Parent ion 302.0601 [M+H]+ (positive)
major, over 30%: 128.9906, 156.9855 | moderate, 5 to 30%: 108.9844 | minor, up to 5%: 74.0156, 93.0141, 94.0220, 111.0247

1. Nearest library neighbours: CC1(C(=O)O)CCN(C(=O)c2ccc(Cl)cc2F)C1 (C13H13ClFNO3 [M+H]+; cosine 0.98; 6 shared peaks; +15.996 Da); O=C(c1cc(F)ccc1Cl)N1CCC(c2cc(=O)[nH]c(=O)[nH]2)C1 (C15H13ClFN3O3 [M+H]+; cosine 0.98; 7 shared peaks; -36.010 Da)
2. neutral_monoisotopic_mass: 301.0517
3. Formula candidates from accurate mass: C10H14ClF2NO5 (-0.1 ppm), C13H13ClFNO4 (+3.7 ppm), C8H12N7O2PS (+5.8 ppm); 52 CHNOPSFCl formulas within 10 ppm
4. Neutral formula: C13H13ClFNO4
5. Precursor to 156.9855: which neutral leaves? C6H11NO3
6. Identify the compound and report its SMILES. O=C(c1ccc(Cl)cc1F)N1CCC(O)(C(=O)O)CC1
7. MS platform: Bruker timsTOF Pro 2
8. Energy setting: 60 eV
9. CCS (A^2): 164.4
